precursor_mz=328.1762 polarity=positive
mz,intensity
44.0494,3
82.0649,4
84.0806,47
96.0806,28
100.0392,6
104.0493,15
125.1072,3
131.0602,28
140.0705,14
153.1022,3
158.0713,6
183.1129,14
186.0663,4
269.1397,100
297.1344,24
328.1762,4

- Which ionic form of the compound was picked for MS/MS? [M+H]+
- Monoisotopic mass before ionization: 327.1695
- State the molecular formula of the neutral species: C17H21N5O2
- Which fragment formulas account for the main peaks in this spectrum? 269.1397 C15H17N4O+, 96.0806 C6H10N+, 84.0806 C5H10N+
- Proposed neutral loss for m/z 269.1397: C2H5NO
- What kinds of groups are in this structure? amide; benzene ring; piperidine
- Elucidated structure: n1c(-c2ccccc2)ncn1CC(=O)N1CCCCC1C(=O)NC
- MS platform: Orbitrap ID-X
- CE: stepped or merged NCE 15/20/30/60
